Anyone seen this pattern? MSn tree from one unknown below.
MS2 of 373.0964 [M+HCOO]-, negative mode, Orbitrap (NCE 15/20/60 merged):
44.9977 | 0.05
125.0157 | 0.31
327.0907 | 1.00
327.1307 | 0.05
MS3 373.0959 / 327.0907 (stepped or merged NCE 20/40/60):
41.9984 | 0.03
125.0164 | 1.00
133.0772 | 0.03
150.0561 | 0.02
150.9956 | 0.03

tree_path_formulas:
C19H18ClN2O4-, minus CH2O2 gives C18H16ClN2O2-
Formula	C18H17ClN2O2
Smiles	CC(=O)N1CCc2ccc(NC(=O)Cc3ccc(Cl)cc3)cc21
